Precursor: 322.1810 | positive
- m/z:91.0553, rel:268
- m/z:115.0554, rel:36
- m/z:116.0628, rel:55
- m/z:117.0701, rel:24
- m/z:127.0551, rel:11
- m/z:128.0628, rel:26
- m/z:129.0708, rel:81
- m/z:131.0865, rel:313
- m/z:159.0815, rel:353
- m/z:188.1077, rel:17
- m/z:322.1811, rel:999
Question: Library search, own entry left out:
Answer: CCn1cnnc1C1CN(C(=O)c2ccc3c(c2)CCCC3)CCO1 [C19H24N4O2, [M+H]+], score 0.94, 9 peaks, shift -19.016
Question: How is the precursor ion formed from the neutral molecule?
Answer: [M+H]+
Question: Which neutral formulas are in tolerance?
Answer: C8H22F3N7O3 (+0.3 ppm), C21H23NO2 (+2.6 ppm), C11H24FN7OS (-3.1 ppm), C14H20FN7O (+7.4 ppm), C15H28ClNO4 (+9.5 ppm); 22 CHNOPSFCl formulas within 10 ppm
Question: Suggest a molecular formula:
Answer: C21H23NO2
Question: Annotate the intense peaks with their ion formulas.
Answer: 159.0815 C11H11O+; 131.0865 C10H11+; 91.0553 C7H7+
Question: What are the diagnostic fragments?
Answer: 91.0553 = benzyl/tropylium
Question: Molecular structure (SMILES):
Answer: O=C(c1cccc2c1CCCC2)N1CC(CO)(c2ccccc2)C1
Question: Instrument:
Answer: Bruker timsTOF Pro 2
Question: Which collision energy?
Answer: 20/40/60 eV combined
Question: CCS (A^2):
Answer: 180.4
